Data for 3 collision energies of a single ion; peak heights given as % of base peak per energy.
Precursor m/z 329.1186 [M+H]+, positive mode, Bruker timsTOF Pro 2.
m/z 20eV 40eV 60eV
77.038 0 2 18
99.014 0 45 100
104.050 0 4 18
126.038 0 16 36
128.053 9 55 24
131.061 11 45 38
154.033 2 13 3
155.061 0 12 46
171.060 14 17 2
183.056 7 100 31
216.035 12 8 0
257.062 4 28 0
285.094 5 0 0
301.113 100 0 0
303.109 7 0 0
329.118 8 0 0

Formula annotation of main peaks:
257.062 C11H9N6S+; 171.060 C7H11N2OS+; 154.033 C7H8NOS+; 128.053 C6H10NS+; 126.038 C6H8NS+; 104.050 C7H6N+; 99.014 C4H5NS+; 77.038 C6H5+
Neutral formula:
C15H16N6OS
Deduced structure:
CCCc1ncc(C(=O)NCc2ccc(-c3nnn[nH]3)cc2)s1
